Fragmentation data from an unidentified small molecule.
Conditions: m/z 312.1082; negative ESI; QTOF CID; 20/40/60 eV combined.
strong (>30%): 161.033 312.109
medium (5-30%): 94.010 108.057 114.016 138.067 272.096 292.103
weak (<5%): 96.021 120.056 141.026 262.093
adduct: [M-H]-
formula: C13H14F3N5O
smiles: FC(F)(F)c1ccc(NCC2CCOC2c2ncn[nH]2)nc1
